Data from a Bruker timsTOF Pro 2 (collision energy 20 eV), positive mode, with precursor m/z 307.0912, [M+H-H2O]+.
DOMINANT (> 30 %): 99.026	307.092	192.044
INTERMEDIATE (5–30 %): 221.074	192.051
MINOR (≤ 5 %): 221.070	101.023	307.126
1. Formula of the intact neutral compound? C15H17FN2O3S
2. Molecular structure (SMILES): O=C1CCc2cc(C(=O)NCC3(O)CCSC3)c(F)cc2N1
3. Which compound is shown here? 7-fluoro-N-[(3-hydroxythiolan-3-yl)methyl]-2-oxo-1,2,3,4-tetrahydroquinoline-6-carboxamide
